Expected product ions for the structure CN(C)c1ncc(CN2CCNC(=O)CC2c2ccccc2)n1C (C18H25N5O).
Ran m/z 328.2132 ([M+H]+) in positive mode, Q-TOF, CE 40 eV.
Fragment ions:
[95.061,4], [126.103,8], [131.050,5], [138.103,100], [174.092,4]
